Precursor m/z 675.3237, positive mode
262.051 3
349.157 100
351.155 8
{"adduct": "[2M+Na]+", "formula": "C16H26N2O3S", "precursor_ion": "C32H52N4NaO6S2+", "smiles": "CCC(C)(C)NC(=O)NC(C)CS(=O)(=O)c1ccc(C)cc1", "name": "1-[1-(4-methylbenzenesulfonyl)propan-2-yl]-3-(2-methylbutan-2-yl)urea", "instrument": "Bruker timsTOF Pro 2", "collision_energy": "40 eV", "ccs": "265.9"}
